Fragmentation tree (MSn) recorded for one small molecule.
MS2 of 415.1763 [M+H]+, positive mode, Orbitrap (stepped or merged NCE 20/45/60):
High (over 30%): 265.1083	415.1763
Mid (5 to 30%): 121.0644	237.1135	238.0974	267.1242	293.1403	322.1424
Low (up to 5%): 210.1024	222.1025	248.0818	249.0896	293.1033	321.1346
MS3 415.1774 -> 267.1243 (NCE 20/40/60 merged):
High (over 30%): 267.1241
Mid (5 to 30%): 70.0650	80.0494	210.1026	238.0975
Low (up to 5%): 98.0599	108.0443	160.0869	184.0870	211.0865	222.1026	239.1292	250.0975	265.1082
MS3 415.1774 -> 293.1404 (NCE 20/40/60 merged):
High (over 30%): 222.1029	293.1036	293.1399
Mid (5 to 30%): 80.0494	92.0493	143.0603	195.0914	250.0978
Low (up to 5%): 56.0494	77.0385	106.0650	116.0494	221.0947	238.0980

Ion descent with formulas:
C24H23N4O3+ -(C9H8O2)-> C15H15N4O+
C24H23N4O3+ -(C7H6O2)-> C17H17N4O+
{"formula": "C24H22N4O3", "smiles": "CC(Oc1ccccc1)C(=O)N1CCc2c(nc3cc(-c4ccccc4)[nH]n3c2=O)C1"}
